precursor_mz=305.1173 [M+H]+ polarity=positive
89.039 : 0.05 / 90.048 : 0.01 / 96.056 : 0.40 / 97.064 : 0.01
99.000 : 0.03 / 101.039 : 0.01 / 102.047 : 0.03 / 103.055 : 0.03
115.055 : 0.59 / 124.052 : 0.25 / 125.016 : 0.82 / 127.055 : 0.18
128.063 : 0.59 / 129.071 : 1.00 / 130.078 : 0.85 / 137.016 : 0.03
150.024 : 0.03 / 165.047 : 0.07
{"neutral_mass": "304.1091", "formula": "C15H17ClN4O", "diagnostic_ions": "125.016 = chlorobenzyl", "groups": "amide, benzene ring, pyrrolidine, aryl chloride", "name": "1-[2-(2-chlorophenyl)pyrrolidin-1-yl]-2-(3-methyl-1H-1,2,4-triazol-5-yl)ethan-1-one", "smiles": "Cc1n[nH]c(CC(=O)N2CCCC2c2ccccc2Cl)n1", "instrument": "Bruker timsTOF Pro 2", "collision_energy": "60 eV", "ccs": "170.4"}
